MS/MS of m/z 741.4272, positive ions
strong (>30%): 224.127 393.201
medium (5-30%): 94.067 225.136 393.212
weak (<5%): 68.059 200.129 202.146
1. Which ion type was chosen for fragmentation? [2M+H]+
2. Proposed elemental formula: C18H30N2O6
3. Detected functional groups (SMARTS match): carboxylic acid; ester; methoxy; urea; piperidine
4. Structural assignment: CCOC(=O)C1(COC)CCN(C(=O)NC2CCC(C(=O)O)CC2)CC1
5. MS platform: Bruker timsTOF Pro 2
6. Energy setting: 60 eV
7. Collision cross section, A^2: 268.8
